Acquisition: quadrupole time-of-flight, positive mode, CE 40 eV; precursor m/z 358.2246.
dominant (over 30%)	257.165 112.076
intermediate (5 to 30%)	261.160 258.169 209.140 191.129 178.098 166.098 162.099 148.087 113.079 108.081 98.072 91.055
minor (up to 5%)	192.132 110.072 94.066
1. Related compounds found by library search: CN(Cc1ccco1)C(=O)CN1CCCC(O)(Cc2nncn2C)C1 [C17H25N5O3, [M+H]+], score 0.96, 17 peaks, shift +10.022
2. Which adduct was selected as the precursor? [M+H]+
3. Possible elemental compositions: C19H27N5O2 (+2.4 ppm), C13H29F2N5O4 (-4.0 ppm), C14H25F2N9 (-7.8 ppm), C16H28F5N3 (-8.4 ppm); 29 CHNOPSFCl formulas within 10 ppm
4. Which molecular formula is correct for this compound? C19H27N5O2
5. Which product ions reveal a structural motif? 91.055 = benzyl/tropylium
6. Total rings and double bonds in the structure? 9
7. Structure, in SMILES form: CN(Cc1ccccc1)C(=O)CN1CCCC(O)(Cc2nncn2C)C1
